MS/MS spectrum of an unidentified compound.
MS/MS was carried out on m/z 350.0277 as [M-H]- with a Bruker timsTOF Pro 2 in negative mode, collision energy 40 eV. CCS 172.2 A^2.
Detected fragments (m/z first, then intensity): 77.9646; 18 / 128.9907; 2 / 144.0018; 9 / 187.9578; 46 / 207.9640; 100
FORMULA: C13H15ClFNO5S
SMILES: O=C(O)C1(CNS(=O)(=O)c2cccc(Cl)c2F)CCOCC1
